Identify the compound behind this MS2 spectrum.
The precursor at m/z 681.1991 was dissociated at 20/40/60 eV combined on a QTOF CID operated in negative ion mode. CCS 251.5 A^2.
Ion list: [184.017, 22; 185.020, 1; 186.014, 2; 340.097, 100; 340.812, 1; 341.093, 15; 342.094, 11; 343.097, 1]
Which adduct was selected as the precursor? [2M-H]-
Precursor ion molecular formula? C32H39Cl2N2O10-
What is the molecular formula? C16H20ClNO5
Q: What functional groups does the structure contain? carboxylic acid; amide; methoxy; benzene ring; aryl chloride
Can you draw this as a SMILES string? Clc1ccc(C(=O)NCC(C(=O)O)C2CCOCC2)cc1OC
